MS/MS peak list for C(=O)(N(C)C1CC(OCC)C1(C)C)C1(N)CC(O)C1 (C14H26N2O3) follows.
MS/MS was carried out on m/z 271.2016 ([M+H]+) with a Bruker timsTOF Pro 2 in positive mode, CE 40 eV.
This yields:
77.0392 -> 4 (C6H5+)
79.0547 -> 29 (C6H7+)
81.0704 -> 100 (C6H9+)
86.0608 -> 19 (C4H8NO+)
97.0890 -> 4 (C6H11N+)
99.0810 -> 3 (C6H11O+)
112.1124 -> 25 (C7H14N+)
127.1123 -> 11 (C8H15O+)
158.1540 -> 10 (C9H20NO+)
CCS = 166.5
